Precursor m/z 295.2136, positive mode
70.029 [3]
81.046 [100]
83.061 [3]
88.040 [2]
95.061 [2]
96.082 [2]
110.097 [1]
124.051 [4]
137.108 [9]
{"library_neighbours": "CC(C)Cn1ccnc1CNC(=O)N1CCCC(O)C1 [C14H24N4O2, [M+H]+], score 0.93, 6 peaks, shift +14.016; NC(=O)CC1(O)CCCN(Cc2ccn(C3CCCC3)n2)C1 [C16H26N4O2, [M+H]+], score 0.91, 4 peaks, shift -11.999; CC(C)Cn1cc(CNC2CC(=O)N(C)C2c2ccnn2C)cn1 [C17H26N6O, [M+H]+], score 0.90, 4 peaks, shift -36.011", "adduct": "[M+H]+", "formula": "C15H26N4O2", "fragments": "137.108 C8H13N2+, 124.051 C5H6N3O+, 81.046 C4H5N2+, 70.029 C3H4NO+", "smiles": "CCC1COCCN1C(=O)NCc1nccn1CC(C)C", "instrument": "Bruker timsTOF Pro 2", "collision_energy": "60 eV", "ccs": "174.0"}
